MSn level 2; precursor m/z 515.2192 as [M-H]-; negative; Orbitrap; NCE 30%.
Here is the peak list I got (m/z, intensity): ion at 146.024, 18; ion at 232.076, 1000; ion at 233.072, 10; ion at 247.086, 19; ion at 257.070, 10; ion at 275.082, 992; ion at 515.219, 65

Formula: C31H28N6O2
Smiles: c1cc2ccc(CNCc3[nH]c4ccccc4c3C3NC(=O)c4ccc(O)cc43)cc2n1Cc1cn(C)cn1
